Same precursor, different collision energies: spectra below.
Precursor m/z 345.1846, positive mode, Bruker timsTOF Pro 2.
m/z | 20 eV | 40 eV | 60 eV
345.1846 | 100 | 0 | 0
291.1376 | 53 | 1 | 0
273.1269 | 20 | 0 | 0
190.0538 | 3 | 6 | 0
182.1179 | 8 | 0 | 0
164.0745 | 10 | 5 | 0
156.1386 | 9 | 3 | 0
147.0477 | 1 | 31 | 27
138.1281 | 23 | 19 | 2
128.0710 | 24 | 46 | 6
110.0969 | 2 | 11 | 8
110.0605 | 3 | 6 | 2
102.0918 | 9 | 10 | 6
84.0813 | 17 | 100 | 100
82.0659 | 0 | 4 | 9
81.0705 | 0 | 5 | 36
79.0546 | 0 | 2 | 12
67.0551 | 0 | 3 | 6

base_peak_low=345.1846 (C16H29N2O4S+); base_peak_high=84.0813 (C5H10N+)
Note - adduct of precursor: [M+H]+
Fragment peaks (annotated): 291.1376 C12H23N2O4S+; 273.1269 C12H21N2O3S+; 147.0477 C6H11O2S+; 138.1281 C9H16N+; 128.0710 C6H10NO2+; 110.0969 C7H12N+; 84.0813 C5H10N+; 81.0705 C6H9+
What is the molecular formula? C16H28N2O4S
2D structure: O=C(NCC1CCCS(=O)(=O)C1)N1CCC(OCC2CC2)CC1
